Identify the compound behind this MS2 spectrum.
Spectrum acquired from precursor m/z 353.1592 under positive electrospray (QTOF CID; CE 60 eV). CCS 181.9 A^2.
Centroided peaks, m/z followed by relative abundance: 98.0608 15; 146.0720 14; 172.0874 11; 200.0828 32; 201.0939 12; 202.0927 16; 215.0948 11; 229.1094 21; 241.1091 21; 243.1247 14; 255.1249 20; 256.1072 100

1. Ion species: [M+H]+
2. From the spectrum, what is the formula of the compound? C17H19F3N4O
3. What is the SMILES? CCc1cc(=O)[nH]c(-c2ccc(N3CCCC(C(F)(F)F)C3)nc2)n1
